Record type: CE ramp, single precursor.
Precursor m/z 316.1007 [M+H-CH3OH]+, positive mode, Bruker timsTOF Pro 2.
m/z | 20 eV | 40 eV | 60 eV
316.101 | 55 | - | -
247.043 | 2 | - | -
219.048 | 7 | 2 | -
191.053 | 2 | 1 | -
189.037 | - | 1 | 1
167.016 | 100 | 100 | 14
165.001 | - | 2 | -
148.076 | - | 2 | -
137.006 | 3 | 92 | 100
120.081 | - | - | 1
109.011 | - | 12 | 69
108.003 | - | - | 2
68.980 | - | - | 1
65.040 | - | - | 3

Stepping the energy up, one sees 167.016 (C8H7O2S+) lose its lead to 137.006 (C7H5OS+).
1. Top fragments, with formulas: 167.016 C8H7O2S+, 137.006 C7H5OS+, 109.011 C6H5S+
2. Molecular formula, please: C18H21NO4S
3. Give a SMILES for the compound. COCc1ccc(C2CCCN2C(=O)c2cc3c(s2)CCOC3)o1
